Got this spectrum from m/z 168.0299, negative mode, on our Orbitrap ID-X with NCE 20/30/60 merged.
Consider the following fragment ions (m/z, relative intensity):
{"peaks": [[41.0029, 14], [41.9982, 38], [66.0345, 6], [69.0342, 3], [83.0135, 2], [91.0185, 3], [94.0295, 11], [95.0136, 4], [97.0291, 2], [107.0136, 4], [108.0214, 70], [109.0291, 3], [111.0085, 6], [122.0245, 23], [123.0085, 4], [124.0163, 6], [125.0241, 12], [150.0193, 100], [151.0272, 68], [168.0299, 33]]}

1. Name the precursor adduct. [M-H]-
2. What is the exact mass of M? 169.0375
3. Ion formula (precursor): C7H6NO4-
4. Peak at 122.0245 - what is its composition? C6H4NO2-
5. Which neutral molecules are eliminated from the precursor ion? H2O (water) to 150.0193
6. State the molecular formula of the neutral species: C7H7NO4
7. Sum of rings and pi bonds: 5
8. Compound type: Benzene and substituted derivatives / Benzoic acids and derivatives
9. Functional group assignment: amide; phenol; benzene ring
10. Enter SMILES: O=C(NO)c1ccc(O)c(O)c1
11. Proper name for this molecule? Didox
